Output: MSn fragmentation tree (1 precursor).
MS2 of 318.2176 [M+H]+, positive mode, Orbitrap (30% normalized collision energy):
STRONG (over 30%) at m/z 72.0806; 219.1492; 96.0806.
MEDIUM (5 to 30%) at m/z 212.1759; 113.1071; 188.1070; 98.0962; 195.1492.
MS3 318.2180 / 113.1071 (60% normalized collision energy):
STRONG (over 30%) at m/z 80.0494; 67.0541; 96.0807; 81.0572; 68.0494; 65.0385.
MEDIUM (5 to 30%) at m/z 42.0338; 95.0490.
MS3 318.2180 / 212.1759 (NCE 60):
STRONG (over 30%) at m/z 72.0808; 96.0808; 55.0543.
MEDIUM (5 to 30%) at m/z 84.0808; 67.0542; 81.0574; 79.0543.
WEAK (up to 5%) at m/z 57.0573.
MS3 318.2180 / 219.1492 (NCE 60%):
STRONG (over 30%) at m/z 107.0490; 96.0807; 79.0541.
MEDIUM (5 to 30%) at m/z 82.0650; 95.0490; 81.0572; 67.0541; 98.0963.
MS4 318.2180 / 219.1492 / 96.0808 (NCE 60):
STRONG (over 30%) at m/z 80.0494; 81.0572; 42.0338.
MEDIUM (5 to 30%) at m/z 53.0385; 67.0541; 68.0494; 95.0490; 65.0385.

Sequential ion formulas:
C18H28N3O2+, minus C12H15NO2 gives C6H13N2+
C18H28N3O2+, minus C7H6O gives C11H22N3O+
C18H28N3O2+, minus C5H9NO gives C13H19N2O+, minus C7H9NO gives C6H10N+
Formula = C18H27N3O2
Smiles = CC(C)C(N)C(=O)N1CCC2(CC1)CNCc1ccccc1O2
